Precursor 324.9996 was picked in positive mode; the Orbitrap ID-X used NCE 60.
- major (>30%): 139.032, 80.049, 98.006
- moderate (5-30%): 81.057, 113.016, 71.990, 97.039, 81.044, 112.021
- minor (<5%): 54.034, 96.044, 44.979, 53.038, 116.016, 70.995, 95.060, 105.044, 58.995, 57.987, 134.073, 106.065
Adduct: [M+H]+
Formula: C13H13BrN2OS
Smiles: Cc1ccc(OCCSc2ncccn2)c(Br)c1
